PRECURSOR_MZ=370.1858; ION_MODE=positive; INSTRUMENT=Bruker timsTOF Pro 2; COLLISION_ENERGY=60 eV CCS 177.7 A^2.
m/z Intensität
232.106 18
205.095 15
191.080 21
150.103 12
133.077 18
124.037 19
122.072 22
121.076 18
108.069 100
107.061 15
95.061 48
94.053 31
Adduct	[M+H]+
Neutral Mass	369.1776
Precursor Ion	C17H23F3N5O+
Formula	C17H22F3N5O
Rdbe	8
Smiles	c1(C)nn(CC(F)(F)F)c(C)c1C1COCCN1Cc1nccc(C)n1
